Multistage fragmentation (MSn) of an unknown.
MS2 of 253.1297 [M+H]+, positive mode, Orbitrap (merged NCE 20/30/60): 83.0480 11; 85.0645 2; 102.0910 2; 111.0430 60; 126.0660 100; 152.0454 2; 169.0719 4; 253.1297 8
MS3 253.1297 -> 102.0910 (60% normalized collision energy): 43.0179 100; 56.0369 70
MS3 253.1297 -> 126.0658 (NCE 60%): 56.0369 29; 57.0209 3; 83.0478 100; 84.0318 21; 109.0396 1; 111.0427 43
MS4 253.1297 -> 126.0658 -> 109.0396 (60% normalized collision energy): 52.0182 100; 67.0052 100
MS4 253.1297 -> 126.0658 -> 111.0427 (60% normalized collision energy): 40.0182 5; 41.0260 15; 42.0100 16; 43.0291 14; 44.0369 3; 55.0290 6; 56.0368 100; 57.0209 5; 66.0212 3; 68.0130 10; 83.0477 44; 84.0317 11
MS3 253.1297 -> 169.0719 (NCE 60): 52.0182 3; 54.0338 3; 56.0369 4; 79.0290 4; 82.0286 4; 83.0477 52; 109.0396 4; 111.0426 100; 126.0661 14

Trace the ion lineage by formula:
C11H17N4O3+ -(C6H5N3O2)-> C5H12NO+
C11H17N4O3+ -(C6H9NO2)-> C5H8N3O+ -(H3N)-> C5H5N2O+
C11H17N4O3+ -(C6H9NO2)-> C5H8N3O+ -(CH3)-> C4H5N3O+
C11H17N4O3+ -(C5H8O)-> C6H9N4O2+
Q: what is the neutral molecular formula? C11H16N4O3. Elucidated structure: c1(NC(=O)NC2(C)CCOC2)ncncc1OC.
